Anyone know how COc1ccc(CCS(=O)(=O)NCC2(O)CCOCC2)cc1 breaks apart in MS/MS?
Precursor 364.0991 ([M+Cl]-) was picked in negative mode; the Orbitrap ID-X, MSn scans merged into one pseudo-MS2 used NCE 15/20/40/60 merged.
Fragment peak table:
* 130.087/100
* 328.122/59
* 72.045/59
* 194.049/38
* 75.986/28
* 176.039/10
* 63.962/7
* 364.100/7
* 79.981/6
* 61.971/3
